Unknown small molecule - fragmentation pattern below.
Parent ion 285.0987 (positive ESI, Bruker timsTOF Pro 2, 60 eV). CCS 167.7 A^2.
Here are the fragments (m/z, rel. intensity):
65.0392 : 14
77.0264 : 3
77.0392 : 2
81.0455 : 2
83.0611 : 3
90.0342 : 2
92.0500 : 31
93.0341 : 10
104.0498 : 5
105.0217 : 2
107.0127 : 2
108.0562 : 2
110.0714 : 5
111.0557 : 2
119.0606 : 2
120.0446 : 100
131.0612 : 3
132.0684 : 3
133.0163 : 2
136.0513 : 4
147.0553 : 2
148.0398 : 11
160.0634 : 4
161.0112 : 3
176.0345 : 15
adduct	[M+H]+
fragments	176.0345 C9H6NO3+, 120.0446 C7H6NO+, 92.0500 C6H6N+
formula	C14H12N4O3
rdbe	11
groups	amide; benzene ring; pyrimidine
smiles	Cc1ncc(NC(=O)c2cccc3c2oc(=O)n3C)cn1
